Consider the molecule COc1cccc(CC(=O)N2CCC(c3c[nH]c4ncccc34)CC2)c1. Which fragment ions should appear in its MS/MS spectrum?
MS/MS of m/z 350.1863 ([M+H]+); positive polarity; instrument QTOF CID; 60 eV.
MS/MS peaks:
mid-size peaks (5–30 %) | 157.077 144.069 131.061 91.055
big peaks (> 30 %) | 159.092 145.076 121.067 119.061
